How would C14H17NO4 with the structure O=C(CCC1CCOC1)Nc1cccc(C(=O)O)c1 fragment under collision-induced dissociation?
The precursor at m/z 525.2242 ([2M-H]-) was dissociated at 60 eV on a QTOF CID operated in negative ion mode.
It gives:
#,m/z,Rel. Int.,ion
1,218.1187,100,C13H16NO2-
2,92.0513,61,C6H6N-
3,188.1076,23,C12H14NO-
4,81.0716,22,C6H9-
5,125.0605,13,C7H9O2-
6,142.0886,8,C7H12NO2-
7,262.1127,3,
CCS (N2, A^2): 233.4
